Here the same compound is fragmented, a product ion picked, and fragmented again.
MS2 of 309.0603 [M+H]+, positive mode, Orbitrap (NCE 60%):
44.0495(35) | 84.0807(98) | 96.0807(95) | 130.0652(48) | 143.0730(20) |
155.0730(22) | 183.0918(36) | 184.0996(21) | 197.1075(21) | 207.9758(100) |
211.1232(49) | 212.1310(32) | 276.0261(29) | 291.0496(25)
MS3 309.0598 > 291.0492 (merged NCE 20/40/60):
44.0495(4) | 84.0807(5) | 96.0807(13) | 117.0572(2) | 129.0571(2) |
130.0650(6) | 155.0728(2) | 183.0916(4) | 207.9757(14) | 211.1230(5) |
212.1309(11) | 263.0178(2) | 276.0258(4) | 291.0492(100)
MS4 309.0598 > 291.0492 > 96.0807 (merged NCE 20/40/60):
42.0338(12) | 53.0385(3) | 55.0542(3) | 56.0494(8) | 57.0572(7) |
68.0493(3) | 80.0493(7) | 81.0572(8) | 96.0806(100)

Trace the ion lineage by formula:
C14H18BrN2O+ -(H2O)-> C14H16BrN2+ -(C8H6BrN)-> C6H10N+
Question: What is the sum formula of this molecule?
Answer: C14H17BrN2O
Question: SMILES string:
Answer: CN1CCCC1C(O)c1c[nH]c2ccc(Br)cc12
